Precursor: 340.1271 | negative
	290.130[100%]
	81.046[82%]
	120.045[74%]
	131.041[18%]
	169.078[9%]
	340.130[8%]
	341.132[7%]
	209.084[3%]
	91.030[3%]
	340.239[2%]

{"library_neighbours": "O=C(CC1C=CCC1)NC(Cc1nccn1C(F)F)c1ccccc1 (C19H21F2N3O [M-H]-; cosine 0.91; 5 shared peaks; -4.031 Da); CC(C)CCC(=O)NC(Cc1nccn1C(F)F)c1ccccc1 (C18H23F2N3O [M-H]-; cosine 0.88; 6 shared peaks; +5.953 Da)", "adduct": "[M-H]-", "candidate_formulas": "C14H23N5OS2 (-0.1 ppm), C19H17F2N3O (+1.2 ppm), C11H24FN5O2S2 (-3.4 ppm), C10H20F5N3O4 (-8.9 ppm); 56 CHNOPSFCl formulas within 10 ppm", "formula": "C19H17F2N3O", "groups": "amide, benzene ring, imidazole", "smiles": "C(c1nccn1C(F)F)C(NC(=O)c1ccccc1)c1ccccc1", "instrument": "Bruker timsTOF Pro 2", "collision_energy": "stepped 20/40/60 eV", "ccs": "179.5"}
